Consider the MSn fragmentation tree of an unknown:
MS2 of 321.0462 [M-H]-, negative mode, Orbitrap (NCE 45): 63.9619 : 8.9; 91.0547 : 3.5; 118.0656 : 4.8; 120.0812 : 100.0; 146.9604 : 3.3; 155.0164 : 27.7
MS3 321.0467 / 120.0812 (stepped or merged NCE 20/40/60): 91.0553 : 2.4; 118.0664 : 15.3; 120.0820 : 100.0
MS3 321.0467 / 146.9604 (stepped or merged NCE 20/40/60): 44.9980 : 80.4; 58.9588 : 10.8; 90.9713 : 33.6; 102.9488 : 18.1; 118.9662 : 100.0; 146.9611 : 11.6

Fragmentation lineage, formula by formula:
C15H14ClN2O2S-, minus C7H4ClNO2S gives C8H10N-
Formula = C15H15ClN2O2S
Smiles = CN=C(NS(=O)(=O)c1ccc(C)cc1)c1ccc(Cl)cc1
